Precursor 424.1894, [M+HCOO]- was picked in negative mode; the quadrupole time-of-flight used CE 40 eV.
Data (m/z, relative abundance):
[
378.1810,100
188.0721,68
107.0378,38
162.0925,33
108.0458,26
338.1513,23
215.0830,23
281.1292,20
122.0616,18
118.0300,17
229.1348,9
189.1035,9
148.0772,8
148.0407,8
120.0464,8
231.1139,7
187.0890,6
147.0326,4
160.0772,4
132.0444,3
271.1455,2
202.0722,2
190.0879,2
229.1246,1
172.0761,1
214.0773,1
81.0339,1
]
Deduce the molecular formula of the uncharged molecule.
C22H25N3O3
Putative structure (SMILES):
c1cccc2c1OCC(C)N2CC(=O)NCc1cccc(C(=O)NC2CC2)c1
